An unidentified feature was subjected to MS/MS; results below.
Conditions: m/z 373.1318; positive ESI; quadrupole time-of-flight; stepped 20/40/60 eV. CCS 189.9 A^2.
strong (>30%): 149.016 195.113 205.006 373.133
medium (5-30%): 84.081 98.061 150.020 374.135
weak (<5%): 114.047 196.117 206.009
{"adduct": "[M+H]+", "formula": "C20H21ClN2O3", "smiles": "O=C(c1ccc(-c2ccccc2Cl)o1)N1CCC(C(=O)N2CCCC2)C1", "name": "1-[5-(2-chlorophenyl)furan-2-carbonyl]-3-(pyrrolidine-1-carbonyl)pyrrolidine"}
